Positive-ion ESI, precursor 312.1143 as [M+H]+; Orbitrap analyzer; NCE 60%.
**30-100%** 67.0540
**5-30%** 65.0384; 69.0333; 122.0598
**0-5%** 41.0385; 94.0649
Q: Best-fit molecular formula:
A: C17H14FN3O2
Q: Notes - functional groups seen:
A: benzene ring, aryl fluoride
Q: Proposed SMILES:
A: O=c1ccc(-c2ccccc2F)nn1Cc1ncc(C2CC2)o1
